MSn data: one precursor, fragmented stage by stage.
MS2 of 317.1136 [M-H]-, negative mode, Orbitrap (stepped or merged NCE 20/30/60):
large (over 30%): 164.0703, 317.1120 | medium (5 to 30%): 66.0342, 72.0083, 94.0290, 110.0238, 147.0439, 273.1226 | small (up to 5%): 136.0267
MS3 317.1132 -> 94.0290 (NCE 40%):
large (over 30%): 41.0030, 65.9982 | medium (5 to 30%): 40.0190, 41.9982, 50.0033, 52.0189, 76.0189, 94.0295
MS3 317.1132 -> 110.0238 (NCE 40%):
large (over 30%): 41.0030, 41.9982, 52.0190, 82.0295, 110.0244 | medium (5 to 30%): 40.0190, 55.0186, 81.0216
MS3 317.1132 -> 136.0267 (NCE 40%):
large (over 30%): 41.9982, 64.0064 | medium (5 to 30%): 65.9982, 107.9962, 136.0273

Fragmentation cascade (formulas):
C16H17N2O5- -(C11H13NO4)-> C5H4NO-
C16H17N2O5- -(C11H13NO3)-> C5H4NO2-
From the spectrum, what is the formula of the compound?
C16H18N2O5
Can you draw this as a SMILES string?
COc1cc(CCC(=O)NC(Cc2ccccc2)C(=O)O)on1
